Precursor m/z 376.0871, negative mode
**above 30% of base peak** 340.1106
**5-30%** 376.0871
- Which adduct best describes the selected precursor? [M+Cl]-
- Which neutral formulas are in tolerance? C11H16FN9OS (-1.6 ppm), C20H20ClNO2 (-1.6 ppm), C15H20ClF4NO (+2.2 ppm), C7H19ClF3N7O3 (-3.8 ppm), C15H23ClF3NS (-4.4 ppm); 34 CHNOPSFCl formulas within 5 ppm
- Molecular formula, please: C20H20ClNO2
- Fragmentation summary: 340.1106 C20H19ClNO2-
- Predicted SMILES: CC(=O)c1cccc(NC(=O)C2(c3ccc(Cl)cc3)CCCC2)c1
- Instrument: Orbitrap ID-X
- Which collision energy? NCE 15/20/60 merged
